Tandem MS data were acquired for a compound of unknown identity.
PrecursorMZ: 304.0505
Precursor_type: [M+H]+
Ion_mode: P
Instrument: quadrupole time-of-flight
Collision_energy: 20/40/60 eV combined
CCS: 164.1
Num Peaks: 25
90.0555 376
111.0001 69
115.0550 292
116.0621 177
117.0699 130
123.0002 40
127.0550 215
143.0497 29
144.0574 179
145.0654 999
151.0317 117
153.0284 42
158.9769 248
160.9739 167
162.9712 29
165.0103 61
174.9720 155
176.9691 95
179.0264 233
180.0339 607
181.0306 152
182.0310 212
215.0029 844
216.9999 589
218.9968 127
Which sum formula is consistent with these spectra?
C13H15Cl2NO3
Suggested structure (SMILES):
O=C(COC)NC1CCCOc2c1ccc(Cl)c2Cl
